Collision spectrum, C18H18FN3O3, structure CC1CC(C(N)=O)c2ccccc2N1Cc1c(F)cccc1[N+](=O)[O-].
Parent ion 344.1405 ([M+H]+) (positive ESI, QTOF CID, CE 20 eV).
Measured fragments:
144.082:0.02,146.097:0.20,154.030:0.03,175.087:0.02,190.111:0.89,299.120:1.00,327.115:0.12,344.142:0.64
CCS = 170.1
